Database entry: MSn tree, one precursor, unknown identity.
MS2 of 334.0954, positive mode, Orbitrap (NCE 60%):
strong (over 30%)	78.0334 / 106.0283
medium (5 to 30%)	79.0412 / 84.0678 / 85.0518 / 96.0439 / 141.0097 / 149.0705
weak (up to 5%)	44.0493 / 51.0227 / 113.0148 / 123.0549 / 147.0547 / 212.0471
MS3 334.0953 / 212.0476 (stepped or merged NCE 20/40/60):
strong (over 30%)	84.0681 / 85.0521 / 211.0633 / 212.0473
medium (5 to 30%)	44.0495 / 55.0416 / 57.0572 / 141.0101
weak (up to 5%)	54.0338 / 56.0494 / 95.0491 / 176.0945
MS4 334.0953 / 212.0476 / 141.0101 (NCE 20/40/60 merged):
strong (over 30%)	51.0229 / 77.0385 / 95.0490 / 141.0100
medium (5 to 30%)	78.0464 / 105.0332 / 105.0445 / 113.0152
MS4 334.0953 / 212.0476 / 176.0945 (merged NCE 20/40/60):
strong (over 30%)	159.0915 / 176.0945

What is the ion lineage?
C16H17ClN3O3+, minus C6H6N2O gives C10H11ClNO2+, minus C3H5NO gives C7H6ClO+
What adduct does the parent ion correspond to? [M+H]+
Candidate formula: C16H16ClN3O3
Structure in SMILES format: O=C(COc1ccccc1Cl)NCCNC(=O)c1cccnc1
